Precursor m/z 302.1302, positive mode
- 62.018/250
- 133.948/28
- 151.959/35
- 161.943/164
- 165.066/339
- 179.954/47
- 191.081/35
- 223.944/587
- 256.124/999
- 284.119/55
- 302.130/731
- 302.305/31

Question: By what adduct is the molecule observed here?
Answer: [M+H]+
Question: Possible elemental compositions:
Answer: C7H18F2N7O2P (+0.5 ppm), C16H16FN3O2 (+0.9 ppm), C18H20ClNO (-1.4 ppm); 17 CHNOPSFCl formulas within 5 ppm
Question: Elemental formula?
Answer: C16H16FN3O2
Question: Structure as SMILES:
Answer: O=C(O)c1cccc(N2CCN(c3ccc(F)cc3)CC2)n1
Question: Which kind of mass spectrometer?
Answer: Orbitrap ID-X
Question: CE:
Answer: 20% (normalized)
